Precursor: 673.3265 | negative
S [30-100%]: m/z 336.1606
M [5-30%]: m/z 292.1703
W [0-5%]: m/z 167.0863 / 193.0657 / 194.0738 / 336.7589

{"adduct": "[2M-H]-", "formula": "C21H23NO3", "smiles": "CC1CN(C(=O)C2CC2c2ccc3ccccc3c2)CC1CC(=O)O", "instrument": "Bruker timsTOF Pro 2", "collision_energy": "stepped 20/40/60 eV", "ccs": "263.2"}
